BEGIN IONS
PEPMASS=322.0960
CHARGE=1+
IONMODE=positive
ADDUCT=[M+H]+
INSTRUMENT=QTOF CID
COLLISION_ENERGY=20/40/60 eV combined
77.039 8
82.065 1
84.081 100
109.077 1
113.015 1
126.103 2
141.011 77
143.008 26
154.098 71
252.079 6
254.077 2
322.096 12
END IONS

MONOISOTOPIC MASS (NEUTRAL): 321.0880
Which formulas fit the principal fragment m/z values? 252.079 C13H15ClNO2+, 154.098 C7H12N3O+, 141.011 C7H6ClO+, 84.081 C5H10N+, 77.039 C6H5+
Fragment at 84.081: C5H10N+
So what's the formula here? C15H16ClN3O3
Degree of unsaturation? 9
Annotation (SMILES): O=C(Cc1ccc(O)cc1Cl)N1CCCCC1c1ncon1
